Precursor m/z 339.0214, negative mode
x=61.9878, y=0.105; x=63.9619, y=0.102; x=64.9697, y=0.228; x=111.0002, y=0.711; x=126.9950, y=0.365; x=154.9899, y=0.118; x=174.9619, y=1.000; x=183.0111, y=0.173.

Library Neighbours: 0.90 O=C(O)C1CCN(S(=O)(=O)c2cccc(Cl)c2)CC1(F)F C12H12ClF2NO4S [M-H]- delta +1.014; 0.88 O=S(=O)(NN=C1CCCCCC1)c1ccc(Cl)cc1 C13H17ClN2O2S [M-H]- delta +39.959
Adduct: [M-H]-
Formula: C14H13ClN2O4S
Fragments: 174.9619 C6H4ClO2S-; 111.0002 C6H4Cl-; 64.9697 HO2S-; 63.9619 O2S-
Smiles: O=C(O)CN(Cc1ccccn1)S(=O)(=O)c1cccc(Cl)c1
Instrument: Orbitrap ID-X
Collision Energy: 60% (normalized)
